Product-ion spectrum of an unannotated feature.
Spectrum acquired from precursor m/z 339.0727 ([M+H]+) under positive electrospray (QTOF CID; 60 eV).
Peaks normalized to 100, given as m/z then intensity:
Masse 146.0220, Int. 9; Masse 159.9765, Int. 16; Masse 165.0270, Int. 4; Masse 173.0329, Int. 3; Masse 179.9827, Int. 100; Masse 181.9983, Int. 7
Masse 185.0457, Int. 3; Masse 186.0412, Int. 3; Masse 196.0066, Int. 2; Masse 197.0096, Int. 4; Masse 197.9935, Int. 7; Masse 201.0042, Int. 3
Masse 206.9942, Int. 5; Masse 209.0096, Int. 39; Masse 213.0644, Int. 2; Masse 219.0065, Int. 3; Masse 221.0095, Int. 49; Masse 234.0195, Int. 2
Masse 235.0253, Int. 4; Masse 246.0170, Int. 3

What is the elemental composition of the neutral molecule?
C13H14ClF3N2O3
What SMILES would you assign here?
COC(=O)C1CN(c2ncc(C(F)(F)F)cc2Cl)CC(C)O1
